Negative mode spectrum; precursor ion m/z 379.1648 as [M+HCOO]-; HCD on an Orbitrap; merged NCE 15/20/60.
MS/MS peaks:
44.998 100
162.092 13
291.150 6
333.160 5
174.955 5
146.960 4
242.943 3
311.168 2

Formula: C21H22N2O2
Precursor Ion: C22H23N2O4-
Neutral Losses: CH2O2 (formic acid from the adduct) to 333.160
Groups: amide, benzene ring
Smiles: CC(=O)N1C=Cc2ccccc2C1CC(=O)NC(C)c1ccccc1
